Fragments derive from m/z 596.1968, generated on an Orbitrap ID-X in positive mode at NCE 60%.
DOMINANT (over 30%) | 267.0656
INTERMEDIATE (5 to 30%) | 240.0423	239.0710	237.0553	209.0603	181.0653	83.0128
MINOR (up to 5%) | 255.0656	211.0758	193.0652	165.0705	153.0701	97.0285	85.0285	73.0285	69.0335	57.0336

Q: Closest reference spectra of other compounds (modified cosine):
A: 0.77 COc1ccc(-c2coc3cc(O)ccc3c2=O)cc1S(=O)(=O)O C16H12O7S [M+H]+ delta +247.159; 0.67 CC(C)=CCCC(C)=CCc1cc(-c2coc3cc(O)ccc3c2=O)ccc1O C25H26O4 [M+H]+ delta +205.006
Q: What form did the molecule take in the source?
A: [M+NH4]+
Q: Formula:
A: C27H30O14
Q: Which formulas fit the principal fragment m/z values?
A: 267.0656 C16H11O4+, 240.0423 C14H8O4+, 239.0710 C15H11O3+, 209.0603 C14H9O2+, 83.0128 C4H3O2+
Q: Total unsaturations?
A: 13
Q: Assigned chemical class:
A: Anthracenes / Anthraquinones
Q: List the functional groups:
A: ketone, alcohol, methoxy, glycoside, benzene ring
Q: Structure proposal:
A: COc1c(CO)c(OC2OC(COC3OCC(O)C(O)C3O)C(O)C(O)C2O)cc2c1C(=O)c1ccccc1C2=O
Q: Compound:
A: damnacanthol-3-O-beta-primeveroside
